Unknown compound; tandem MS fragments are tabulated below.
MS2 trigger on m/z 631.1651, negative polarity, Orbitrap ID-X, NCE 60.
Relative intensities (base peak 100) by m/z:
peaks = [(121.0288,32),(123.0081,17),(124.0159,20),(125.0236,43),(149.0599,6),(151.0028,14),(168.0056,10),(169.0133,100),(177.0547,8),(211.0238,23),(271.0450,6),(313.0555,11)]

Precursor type [M-H]-; M(neutral) = 631.1651 + 1.0073 = 632.1724 Da.
Q: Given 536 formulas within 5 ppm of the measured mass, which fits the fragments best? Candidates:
C20H34Cl2N8O11 -0.1 ppm, 100%
C27H32N6O8S2 +0.1 ppm, 100%
C29H35F3O8S2 -0.3 ppm, 100%
C23H29FN6O14 -0.3 ppm, 100%
C30H32O15 -2.8 ppm, 100%
Result: C30H32O15 (-2.8 ppm, RDBE 15). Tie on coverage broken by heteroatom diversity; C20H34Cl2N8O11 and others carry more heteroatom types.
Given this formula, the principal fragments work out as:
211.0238 C9H7O6-, loss of C21H24O9
169.0133 C7H5O5-, loss of C23H26O10; gallate
151.0028 C7H3O4-, loss of C23H28O11
125.0236 C6H5O3-, loss of C24H26O12
124.0159 C6H4O3-, loss of C24H27O12
123.0081 C6H3O3-, loss of C24H28O12
121.0288 C7H5O2-, loss of C23H26O13
Product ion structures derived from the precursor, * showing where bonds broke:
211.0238 *OC(*)COC(=O)c1cc(O)c(O)c(O)c1
169.0133 *OC(=O)c1cc(O)c(O)c(O)c1
151.0028 *C(=O)c1cc(O)c(O)c(O)c1
125.0236 *c1cc(O)c(O)c(O)c1
Solution: galloylpaeoniflorin (C30H32O15), SMILES CC12CC3(O)OC(O1)C1(COC(=O)c4ccccc4)C3CC21OC1OC(COC(=O)c2cc(O)c(O)c(O)c2)C(O)C(O)C1O.
Which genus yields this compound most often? Paeonia
